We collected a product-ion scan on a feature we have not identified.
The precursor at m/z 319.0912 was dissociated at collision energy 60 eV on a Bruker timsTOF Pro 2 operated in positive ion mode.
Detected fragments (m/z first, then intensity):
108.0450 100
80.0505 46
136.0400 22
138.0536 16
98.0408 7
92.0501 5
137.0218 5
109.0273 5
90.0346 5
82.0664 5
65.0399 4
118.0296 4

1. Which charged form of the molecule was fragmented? [M+H]+
2. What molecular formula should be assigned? C13H13F3N2O4
3. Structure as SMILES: Cc1cc(=O)[nH]cc1C(=O)N1CC(C(=O)O)C(C(F)(F)F)C1
